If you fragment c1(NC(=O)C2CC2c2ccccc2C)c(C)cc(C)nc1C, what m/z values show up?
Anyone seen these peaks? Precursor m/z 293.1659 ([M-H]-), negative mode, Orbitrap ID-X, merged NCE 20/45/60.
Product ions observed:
293.1660	100	C19H21N2O-
275.1550	5	C19H19N2-
161.0716	3	C9H9N2O-
157.0654	4	C11H9O-
135.0924	37	C8H11N2-
131.0861	6	C10H11-
115.0553	6	C9H7-
